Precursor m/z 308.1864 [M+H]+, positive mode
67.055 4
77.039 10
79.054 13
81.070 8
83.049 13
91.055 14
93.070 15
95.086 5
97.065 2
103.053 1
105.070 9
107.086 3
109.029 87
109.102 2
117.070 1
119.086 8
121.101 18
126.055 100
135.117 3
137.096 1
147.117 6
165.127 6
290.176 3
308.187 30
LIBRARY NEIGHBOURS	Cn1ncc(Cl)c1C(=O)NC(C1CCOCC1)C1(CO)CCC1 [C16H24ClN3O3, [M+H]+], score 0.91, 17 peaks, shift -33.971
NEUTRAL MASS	307.1784
FORMULA	C17H25NO4
FRAGMENTS	126.055 C6H8NO2+; 121.101 C9H13+; 109.029 C6H5O2+; 93.070 C7H9+; 91.055 C7H7+
SMILES	Cc1ccc(C(=O)NC(C2CCOCC2)C2(CO)CCC2)o1
INSTRUMENT	Bruker timsTOF Pro 2
COLLISION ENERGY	stepped 20/40/60 eV
CCS	170.7
